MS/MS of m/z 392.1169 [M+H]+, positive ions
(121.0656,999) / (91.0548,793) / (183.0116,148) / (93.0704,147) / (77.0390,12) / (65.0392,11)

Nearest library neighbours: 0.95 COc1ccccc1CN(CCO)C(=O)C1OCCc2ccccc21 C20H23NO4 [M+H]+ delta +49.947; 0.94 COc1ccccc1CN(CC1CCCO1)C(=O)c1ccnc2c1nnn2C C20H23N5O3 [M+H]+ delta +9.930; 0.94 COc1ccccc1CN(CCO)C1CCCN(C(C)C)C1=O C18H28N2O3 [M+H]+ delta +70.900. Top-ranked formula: C19H21NO6S. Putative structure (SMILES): c12ccc(S(=O)(=O)CCC(=O)NCc3ccccc3OC)cc1OCCO2. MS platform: Bruker timsTOF Pro 2. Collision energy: 40 eV. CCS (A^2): 194.9.
